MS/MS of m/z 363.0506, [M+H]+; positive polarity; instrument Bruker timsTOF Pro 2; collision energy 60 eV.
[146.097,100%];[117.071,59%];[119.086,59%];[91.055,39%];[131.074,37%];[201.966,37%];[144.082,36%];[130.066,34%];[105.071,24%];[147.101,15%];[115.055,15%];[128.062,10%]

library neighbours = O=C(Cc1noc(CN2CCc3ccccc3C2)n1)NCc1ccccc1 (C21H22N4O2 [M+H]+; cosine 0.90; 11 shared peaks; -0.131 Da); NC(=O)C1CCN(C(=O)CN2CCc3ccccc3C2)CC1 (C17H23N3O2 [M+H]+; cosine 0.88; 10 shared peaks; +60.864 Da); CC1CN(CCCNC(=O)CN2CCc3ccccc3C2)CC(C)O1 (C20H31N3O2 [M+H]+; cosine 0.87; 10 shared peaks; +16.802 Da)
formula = C17H16BrFN2O
precursor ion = C17H17BrFN2O+
diagnostic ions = 91.055 = benzyl/tropylium
smiles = O=C(CN1CCc2ccccc2C1)Nc1ccc(Br)cc1F
name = N-(4-bromo-2-fluorophenyl)-2-(1,2,3,4-tetrahydroisoquinolin-2-yl)acetamide
